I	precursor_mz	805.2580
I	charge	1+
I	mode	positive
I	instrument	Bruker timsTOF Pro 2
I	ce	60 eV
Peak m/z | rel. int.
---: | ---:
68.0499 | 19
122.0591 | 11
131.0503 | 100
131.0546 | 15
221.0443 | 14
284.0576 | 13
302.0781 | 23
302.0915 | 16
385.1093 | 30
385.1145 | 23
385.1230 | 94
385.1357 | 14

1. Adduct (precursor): [2M+H]+
2. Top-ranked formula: C20H22N2O5S
3. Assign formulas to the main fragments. 131.0503 C9H7O+, 122.0591 C7H8NO+, 68.0499 C4H6N+
4. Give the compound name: 4-(2-{[3-(pyrrolidine-1-sulfonyl)phenyl]formamido}ethyl)benzoic acid
5. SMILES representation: O=C(O)c1ccc(CCNC(=O)c2cccc(S(=O)(=O)N3CCCC3)c2)cc1
